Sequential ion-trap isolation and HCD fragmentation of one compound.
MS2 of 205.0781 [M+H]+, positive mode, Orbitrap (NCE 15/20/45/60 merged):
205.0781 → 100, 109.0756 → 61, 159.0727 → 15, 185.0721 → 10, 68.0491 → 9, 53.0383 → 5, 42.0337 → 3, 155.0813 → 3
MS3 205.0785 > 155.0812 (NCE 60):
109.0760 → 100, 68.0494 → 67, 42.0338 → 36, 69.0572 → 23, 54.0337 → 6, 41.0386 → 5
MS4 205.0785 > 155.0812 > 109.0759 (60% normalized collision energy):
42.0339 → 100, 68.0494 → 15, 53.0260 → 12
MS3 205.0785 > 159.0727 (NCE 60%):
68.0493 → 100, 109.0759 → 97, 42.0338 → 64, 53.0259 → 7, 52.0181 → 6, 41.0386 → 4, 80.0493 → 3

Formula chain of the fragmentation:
C8H11F2N2O2+ -(CF2)-> C7H11N2O2+ -(CH2O2)-> C6H9N2+
C8H11F2N2O2+ -(CH2O2)-> C7H9F2N2+
- Elemental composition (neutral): C8H10F2N2O2
- Give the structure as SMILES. Cc1nn(C(F)F)c(C)c1CC(=O)O
